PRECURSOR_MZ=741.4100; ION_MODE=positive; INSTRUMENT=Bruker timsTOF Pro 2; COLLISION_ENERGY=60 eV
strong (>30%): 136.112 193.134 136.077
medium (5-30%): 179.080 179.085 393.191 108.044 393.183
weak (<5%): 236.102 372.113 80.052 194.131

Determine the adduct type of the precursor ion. [2M+H]+
Any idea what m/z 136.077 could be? C8H10NO+
Give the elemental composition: C20H26N4O3
Which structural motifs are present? amide, urea, benzene ring, pyridine
What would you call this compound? 2-({[(2-ethoxypyridin-3-yl)methyl]carbamoyl}amino)-N-(2,4,6-trimethylphenyl)acetamide
Give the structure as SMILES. CCOc1ncccc1CNC(=O)NCC(=O)Nc1c(C)cc(C)cc1C
